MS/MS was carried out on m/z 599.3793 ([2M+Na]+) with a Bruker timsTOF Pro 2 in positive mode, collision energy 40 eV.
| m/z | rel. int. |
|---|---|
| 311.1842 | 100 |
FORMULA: C16H24N4O
PRECURSOR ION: C32H48N8NaO2+
FRAGMENTS: 311.1842 C16H24N4NaO+
